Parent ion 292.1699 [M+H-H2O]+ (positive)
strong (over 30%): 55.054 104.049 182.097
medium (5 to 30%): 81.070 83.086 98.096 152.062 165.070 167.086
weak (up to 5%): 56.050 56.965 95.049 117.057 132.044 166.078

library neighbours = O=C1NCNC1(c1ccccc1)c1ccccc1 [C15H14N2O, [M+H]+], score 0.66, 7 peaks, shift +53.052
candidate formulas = C20H23NO2 (+1.0 ppm), C15H26F3NS (-2.0 ppm), C12H27N3O4S (+3.1 ppm); 11 CHNOPSFCl formulas within 5 ppm
formula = C20H23NO2
fragments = 182.097 C13H12N+; 104.049 C7H6N+; 55.054 C4H7+
rdbe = 10
name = Benzenamine, N-cyclohexyl-alpha-hydroxy-alpha-phenyl-
smiles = c1ccccc1C(O)(C(=O)NC1CCCCC1)c1ccccc1
instrument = Orbitrap ID-X
collision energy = NCE 60
